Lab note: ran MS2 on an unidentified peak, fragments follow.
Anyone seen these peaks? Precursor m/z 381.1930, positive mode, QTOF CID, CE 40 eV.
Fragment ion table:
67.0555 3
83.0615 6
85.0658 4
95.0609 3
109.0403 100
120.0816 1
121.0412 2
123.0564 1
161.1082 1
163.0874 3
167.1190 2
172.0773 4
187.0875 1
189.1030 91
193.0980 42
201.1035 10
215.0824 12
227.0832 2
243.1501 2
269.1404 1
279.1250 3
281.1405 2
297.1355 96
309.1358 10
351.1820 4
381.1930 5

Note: [M+H]+ assumed; M = 381.1930 - 1.0073 = 380.1857 Da.
Got 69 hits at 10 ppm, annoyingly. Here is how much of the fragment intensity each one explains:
C14H24N10OS +0.5 ppm, 98%
C21H24N4O3 +2.3 ppm, 99%
C16H25ClN8O +4.6 ppm, 98%
C15H25N8O2P +5.0 ppm, 99%
C16H33ClN4S2 +5.8 ppm, 82%
Result: C21H24N4O3 (+2.3 ppm, RDBE 12). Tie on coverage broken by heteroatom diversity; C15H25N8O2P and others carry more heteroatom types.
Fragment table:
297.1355 C16H17N4O2+, loss of C5H8O
215.0824 C12H11N2O2+, loss of C9H14N2O
193.0980 C10H13N2O2+, loss of C11H12N2O
189.1030 C11H13N2O+, loss of C10H12N2O2
109.0403 C5H5N2O+, loss of C16H20N2O2
Structural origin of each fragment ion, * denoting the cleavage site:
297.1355 *n1ncc(C(=O)Nc2cc(-c3nc(C)co3)ccc2C)c1C
215.0824 *C(=O)Nc1cc(-c2nc(C)co2)ccc1C
193.0980 *C(=O)c1cnn(C2CCOCC2)c1C
189.1030 *Nc1cc(-c2nc(C)co2)ccc1C
With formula C21H24N4O3, the structure that explains the spectrum is Cc1coc(-c2ccc(C)c(NC(=O)c3cnn(C4CCOCC4)c3C)c2)n1.
